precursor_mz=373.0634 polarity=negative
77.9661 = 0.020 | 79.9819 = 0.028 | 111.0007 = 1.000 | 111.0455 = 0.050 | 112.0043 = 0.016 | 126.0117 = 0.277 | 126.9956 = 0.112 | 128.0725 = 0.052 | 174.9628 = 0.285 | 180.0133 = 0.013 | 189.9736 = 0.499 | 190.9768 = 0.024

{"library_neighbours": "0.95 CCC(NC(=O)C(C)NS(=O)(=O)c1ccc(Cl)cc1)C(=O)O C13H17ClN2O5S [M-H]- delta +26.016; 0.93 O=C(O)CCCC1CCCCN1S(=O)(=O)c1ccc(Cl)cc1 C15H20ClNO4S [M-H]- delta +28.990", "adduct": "[M-H]-", "candidate_formulas": "C15H19ClN2O5S (+1.0 ppm), C15H13F3N2O6 (-5.1 ppm), C10H19N2O11P (-5.3 ppm), C21H11F5O (-6.2 ppm), C11H14F4N4O4S (+9.3 ppm); 180 CHNOPSFCl formulas within 10 ppm", "formula": "C15H19ClN2O5S", "precursor_ion": "C15H18ClN2O5S-", "smiles": "C=CCCC(NC(=O)C(C)NS(=O)(=O)c1ccc(Cl)cc1)C(=O)O", "name": "2-[2-(4-chlorobenzenesulfonamido)propanamido]hex-5-enoic acid", "instrument": "Bruker timsTOF Pro 2", "collision_energy": "60 eV", "ccs": "181.6"}
